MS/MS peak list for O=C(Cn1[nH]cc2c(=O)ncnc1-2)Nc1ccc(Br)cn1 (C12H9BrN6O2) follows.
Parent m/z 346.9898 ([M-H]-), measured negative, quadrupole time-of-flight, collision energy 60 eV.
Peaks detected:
147.032 100 C6H3N4O-
78.919 99 Br-
120.020 56 C5H2N3O-
119.012 55
135.031 24 C5H3N4O-
170.956 19 C5H4BrN2-
174.019 16 C7H2N4O2-
121.004 13
65.999 12
92.002 6
146.021 6
134.026 4
65.015 4
175.031 3
148.030 3
148.013 2
148.026 2
CCS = 172.4
